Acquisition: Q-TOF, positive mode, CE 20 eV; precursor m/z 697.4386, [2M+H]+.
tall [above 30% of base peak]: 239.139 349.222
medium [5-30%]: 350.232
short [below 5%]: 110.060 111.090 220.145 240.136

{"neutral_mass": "348.2161", "formula": "C18H28N4O3", "fragments": "349.222 C18H29N4O3+; 239.139 C12H19N2O3+", "rdbe": "7", "smiles": "Cc1nn(C)c(C)c1C1C(CNC(=O)COCC2CC2)CC(=O)N1C"}
